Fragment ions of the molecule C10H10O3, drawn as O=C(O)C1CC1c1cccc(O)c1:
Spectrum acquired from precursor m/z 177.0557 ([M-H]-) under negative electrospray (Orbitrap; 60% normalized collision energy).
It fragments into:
65.0392;999 = C5H5-,92.0262;919 = C6H4O-,133.0654;760 = C9H9O-,131.0495;558 = C9H7O-
130.0419;531 = C9H6O-
